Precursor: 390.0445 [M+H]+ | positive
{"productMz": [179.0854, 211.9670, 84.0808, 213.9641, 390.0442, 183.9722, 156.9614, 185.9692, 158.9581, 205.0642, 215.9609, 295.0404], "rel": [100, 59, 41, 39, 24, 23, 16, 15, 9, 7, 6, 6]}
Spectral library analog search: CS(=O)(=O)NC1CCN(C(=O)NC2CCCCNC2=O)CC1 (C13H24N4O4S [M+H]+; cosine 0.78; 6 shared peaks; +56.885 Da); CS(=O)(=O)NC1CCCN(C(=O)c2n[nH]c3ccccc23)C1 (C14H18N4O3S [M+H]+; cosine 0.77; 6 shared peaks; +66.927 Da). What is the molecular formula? C15H17Cl2N3O3S. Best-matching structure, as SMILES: CS(=O)(=O)NC1CCN(C(=O)c2[nH]c3ccc(Cl)cc3c2Cl)CC1. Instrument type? Bruker timsTOF Pro 2. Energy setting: stepped 20/40/60 eV. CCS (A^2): 184.6.
